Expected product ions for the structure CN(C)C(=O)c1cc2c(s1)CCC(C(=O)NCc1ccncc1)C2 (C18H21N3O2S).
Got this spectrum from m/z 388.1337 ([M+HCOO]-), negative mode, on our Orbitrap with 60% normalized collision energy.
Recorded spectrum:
big peaks [over 30%]: 44.9976. mid-size peaks [5 to 30%]: 135.0266 163.0214 208.0790. small peaks [up to 5%]: 250.0768.
